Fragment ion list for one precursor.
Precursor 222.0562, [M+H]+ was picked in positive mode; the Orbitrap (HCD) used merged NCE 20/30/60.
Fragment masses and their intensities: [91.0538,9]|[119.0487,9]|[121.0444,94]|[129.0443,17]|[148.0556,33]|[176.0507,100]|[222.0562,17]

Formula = C11H8FNO3
Smiles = O=C(O)Cc1coc(-c2ccc(F)cc2)n1
